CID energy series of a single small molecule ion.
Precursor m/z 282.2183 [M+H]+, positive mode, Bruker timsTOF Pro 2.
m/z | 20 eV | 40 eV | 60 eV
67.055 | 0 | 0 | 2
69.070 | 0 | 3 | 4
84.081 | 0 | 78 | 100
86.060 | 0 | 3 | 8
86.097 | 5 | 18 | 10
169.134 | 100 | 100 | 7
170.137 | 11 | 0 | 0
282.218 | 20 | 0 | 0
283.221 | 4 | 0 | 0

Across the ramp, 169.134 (C9H17N2O+) is the base peak at the low end and 84.081 (C5H10N+) at the high end.
Formula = C15H27N3O2
Smiles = CCC(C)C(N)C(=O)N1CCCC(N2CCCC2=O)C1
